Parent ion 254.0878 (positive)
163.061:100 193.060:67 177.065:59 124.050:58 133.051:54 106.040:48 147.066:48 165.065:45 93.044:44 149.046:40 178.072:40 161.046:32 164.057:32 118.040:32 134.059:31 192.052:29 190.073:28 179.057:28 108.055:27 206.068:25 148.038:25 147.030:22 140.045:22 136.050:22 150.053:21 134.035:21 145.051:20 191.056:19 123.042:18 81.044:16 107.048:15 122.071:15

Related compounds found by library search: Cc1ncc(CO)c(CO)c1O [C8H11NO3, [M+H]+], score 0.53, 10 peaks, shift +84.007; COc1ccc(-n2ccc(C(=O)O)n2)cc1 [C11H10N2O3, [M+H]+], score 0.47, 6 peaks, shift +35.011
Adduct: [M+H]+
Monoisotopic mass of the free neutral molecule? 253.0811
Neutral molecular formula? C9H11N5O4
Canonical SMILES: Nc1nc(=O)c2nc(C(O)C(O)CO)cnc2[nH]1
Structure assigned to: neopterin
MS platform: Orbitrap ID-X
Collision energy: NCE 60
